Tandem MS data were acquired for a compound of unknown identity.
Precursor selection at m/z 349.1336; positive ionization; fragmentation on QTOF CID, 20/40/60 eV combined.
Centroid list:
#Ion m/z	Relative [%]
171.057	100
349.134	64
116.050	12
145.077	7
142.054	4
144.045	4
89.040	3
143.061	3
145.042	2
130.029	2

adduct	[M+H]+
precursor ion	C16H21N4O3S+
fragments	171.057 C10H7N2O+, 145.077 C9H9N2+
formula	C16H20N4O3S
smiles	CS(=O)(=O)N1CCC(CNC(=O)c2ccnn2-c2ccccc2)C1
